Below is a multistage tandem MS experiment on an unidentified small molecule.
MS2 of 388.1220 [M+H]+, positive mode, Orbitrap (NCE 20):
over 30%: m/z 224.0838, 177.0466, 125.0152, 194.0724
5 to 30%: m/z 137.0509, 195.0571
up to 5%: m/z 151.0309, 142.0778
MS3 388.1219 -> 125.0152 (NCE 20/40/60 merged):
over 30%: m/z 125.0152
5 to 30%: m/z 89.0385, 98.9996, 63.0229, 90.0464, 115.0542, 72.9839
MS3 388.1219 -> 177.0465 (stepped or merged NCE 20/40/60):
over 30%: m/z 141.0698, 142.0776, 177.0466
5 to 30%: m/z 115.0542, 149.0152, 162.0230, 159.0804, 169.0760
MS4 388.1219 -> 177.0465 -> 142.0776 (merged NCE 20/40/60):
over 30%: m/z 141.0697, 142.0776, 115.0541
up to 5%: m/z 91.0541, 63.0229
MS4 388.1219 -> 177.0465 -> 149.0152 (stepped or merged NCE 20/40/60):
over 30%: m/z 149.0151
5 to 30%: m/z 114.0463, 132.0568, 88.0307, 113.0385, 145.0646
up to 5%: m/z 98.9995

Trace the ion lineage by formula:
C20H20ClFN3O2+ -(C13H14FN3O2)-> C7H6Cl+
C20H20ClFN3O2+ -(C9H10FN3O2)-> C11H10Cl+ -(Cl)-> C11H10+
C20H20ClFN3O2+ -(C9H10FN3O2)-> C11H10Cl+ -(C2H4)-> C9H6Cl+
Formula	C20H19ClFN3O2
Smiles	Fc1ccc(-c2noc(CNC3(Cc4ccc(Cl)cc4)CCOC3)n2)cc1
